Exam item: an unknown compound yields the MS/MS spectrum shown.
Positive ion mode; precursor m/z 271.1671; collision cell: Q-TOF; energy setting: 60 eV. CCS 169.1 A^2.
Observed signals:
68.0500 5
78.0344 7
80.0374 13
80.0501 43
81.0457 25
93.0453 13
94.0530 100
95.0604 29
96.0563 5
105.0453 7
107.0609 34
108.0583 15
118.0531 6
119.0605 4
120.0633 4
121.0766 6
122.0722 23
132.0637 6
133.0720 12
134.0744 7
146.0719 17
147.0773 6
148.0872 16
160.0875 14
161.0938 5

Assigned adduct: [M+H]+. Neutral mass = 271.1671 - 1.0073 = 270.1598 Da.
Candidate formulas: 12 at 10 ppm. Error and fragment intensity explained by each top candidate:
C14H18N6 +2.0 ppm, 81%
C11H19FN6O -2.3 ppm, 74%
C13H23ClN4 -4.8 ppm, 70%
The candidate C14H18N6 wins on explained fragment intensity; error +2.0 ppm, RDBE 9.
Key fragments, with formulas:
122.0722 C6H8N3+, loss of C8H11N3
107.0609 C6H7N2+, loss of C8H12N4
95.0604 C5H7N2+, loss of C9H12N4
94.0530 C5H6N2+, loss of C9H13N4
81.0457 C4H5N2+, loss of C10H14N4
Substructure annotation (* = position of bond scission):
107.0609 *c1nc(C)cnc1C
81.0457 *c1ccnnc1
We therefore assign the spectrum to Cc1cnc(C)c(N2CCN(c3ccnnc3)CC2)n1, a compound of formula C14H18N6.
